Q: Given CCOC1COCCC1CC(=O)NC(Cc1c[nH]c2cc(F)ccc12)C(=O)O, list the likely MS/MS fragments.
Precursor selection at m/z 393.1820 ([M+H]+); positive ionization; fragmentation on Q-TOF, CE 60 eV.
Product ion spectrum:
mz 69.070 intens 5
mz 77.039 intens 7
mz 79.054 intens 10
mz 83.049 intens 100
mz 97.065 intens 7
mz 125.061 intens 3
mz 133.045 intens 4
mz 135.048 intens 3
mz 136.056 intens 18
mz 148.056 intens 13
mz 150.072 intens 9
mz 160.056 intens 8
mz 161.064 intens 5
mz 162.073 intens 6
mz 164.051 intens 17
mz 177.082 intens 6
mz 185.051 intens 7
mz 188.051 intens 7
mz 203.063 intens 4
Ion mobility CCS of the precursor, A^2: 189.4
